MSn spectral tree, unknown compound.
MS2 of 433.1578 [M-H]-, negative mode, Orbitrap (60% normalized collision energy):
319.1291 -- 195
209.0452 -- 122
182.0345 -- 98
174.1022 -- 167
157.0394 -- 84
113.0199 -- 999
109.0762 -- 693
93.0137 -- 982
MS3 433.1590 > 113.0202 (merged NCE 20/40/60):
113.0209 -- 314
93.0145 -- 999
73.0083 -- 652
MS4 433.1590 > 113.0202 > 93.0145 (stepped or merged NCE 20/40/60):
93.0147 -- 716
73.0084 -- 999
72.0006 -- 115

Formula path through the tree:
C23H19F2N6O- -(C17H16N6O)-> C6H3F2- -(FH)-> C6H2F-
Formula	C23H20F2N6O
Smiles	Cc1nn(-c2ccc(Nc3ccc(NC(=O)c4c(F)cccc4F)cc3)nn2)c(C)c1C
